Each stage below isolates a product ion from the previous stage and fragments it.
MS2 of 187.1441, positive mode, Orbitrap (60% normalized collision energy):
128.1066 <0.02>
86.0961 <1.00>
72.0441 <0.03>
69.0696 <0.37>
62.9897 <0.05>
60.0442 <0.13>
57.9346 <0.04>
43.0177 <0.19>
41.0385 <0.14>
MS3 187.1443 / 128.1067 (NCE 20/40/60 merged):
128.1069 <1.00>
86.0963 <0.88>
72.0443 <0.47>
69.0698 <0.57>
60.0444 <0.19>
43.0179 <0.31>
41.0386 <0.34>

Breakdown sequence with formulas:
C9H19N2O2+, minus C2H5NO gives C7H14NO+
Question: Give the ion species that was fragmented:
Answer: [M+H]+
Question: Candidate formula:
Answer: C9H18N2O2
Question: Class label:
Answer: Carboxylic acids and derivatives / Carboxylic acid derivatives
Question: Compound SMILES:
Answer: CC(=O)NCCCCCNC(C)=O
Question: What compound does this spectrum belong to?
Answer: N-(5-acetamidopentyl)acetamide
